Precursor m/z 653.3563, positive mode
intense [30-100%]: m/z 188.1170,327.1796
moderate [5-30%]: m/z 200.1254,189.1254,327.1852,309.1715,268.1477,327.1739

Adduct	[2M+H]+
Formula	C18H22N4O2
Fragments	327.1796 C18H23N4O2+; 309.1715 C18H21N4O+; 188.1170 C11H14N3+
Smiles	CC(=O)N1CCC(C(=O)Nc2cc(-c3cc(C)cc(C)c3)n[nH]2)C1
Instrument	Bruker timsTOF Pro 2
Collision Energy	60 eV
Ccs	267.0
